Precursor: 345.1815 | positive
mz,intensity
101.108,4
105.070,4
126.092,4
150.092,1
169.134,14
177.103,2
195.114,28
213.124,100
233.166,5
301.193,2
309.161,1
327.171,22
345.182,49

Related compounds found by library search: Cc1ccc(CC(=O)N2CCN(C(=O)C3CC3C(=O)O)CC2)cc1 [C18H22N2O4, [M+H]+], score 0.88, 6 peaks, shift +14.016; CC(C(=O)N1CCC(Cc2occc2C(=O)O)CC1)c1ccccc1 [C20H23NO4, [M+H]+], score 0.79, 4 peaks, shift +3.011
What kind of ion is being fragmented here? [M+H]+
What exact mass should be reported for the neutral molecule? 344.1736
Anyone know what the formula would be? C19H24N2O4
Looking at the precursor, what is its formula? C19H25N2O4+
Product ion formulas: 327.171 C19H23N2O3+, 233.166 C14H21N2O+, 213.124 C10H17N2O3+, 195.114 C10H15N2O2+, 169.134 C9H17N2O+, 126.092 C7H12NO+, 105.070 C8H9+, 101.108 C5H13N2+
Any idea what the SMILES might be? c1cccc(CCC(=O)N2CCCN(C(=O)C3(C(=O)O)CC3)CC2)c1
Name: 1-[4-(3-phenylpropanoyl)-1,4-diazepane-1-carbonyl]cyclopropane-1-carboxylic acid
Which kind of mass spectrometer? Bruker timsTOF Pro 2
Energy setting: 20 eV
CCS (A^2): 177.2
